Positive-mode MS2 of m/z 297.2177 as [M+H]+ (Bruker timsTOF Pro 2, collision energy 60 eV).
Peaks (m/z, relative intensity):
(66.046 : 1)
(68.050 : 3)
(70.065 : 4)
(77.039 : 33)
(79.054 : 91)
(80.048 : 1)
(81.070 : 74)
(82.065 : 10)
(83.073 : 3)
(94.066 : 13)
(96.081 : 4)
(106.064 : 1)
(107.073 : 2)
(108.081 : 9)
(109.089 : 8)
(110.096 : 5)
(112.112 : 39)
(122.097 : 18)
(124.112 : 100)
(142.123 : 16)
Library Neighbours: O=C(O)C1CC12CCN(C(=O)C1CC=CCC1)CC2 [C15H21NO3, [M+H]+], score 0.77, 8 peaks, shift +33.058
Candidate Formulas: C16H28N2O3 (+1.5 ppm), C14H30F2N2S (+2.2 ppm), C13H29FN2O4 (-2.4 ppm), C11H29ClN6O (+4.3 ppm), C9H25FN8O2 (+6.7 ppm); 11 CHNOPSFCl formulas within 10 ppm
Formula: C16H28N2O3
Fragments: 124.112 C8H14N+; 81.070 C6H9+; 79.054 C6H7+
Smiles: CN(CC(=O)N1CCOCC1C1CC1)CC1(O)CCCC1
Name: 1-(3-cyclopropylmorpholin-4-yl)-2-{[(1-hydroxycyclopentyl)methyl](methyl)amino}ethan-1-one
